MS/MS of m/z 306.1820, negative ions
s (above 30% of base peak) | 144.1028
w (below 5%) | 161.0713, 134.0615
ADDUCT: [M-H]-
CANDIDATE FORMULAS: C14H27F2N3S (-0.3 ppm), C16H25N3O3 (-1.0 ppm), C14H30NO4P (-6.4 ppm), C14H24F3N3O (+6.9 ppm), C14H22FN7 (-9.1 ppm); 15 CHNOPSFCl formulas within 10 ppm
FORMULA: C16H25N3O3
RDBE: 6
SMILES: CC(C)(C)CN(CC(=O)O)C(=O)Cc1cnn2c1CCCC2
INSTRUMENT: Bruker timsTOF Pro 2
COLLISION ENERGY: 40 eV
CCS: 179.4
